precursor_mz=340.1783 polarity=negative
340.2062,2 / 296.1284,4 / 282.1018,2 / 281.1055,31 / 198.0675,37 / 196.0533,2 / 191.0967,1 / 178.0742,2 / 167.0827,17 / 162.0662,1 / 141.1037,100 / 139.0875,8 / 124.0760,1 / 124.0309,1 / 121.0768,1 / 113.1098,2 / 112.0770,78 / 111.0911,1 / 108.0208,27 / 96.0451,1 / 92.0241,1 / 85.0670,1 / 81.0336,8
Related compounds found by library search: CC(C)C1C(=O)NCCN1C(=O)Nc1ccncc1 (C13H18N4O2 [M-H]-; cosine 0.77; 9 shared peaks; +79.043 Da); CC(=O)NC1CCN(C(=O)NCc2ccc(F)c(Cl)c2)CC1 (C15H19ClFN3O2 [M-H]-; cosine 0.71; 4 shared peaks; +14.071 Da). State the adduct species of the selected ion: [M-H]-. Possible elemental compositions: C18H23N5O2 (+1.2 ppm), C15H27ClF3N3 (+3.0 ppm), C13H23F4N5O (+5.0 ppm); 32 CHNOPSFCl formulas within 10 ppm. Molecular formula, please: C18H23N5O2. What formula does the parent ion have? C18H22N5O2-. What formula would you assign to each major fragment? 198.0675 C11H8N3O-; 141.1037 C7H13N2O-; 112.0770 C6H10NO-. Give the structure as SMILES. CC(C)C1C(=O)NCCN1C(=O)Nc1ccn(Cc2ccccc2)n1. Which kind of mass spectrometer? Bruker timsTOF Pro 2. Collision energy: 40 eV. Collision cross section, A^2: 192.8.
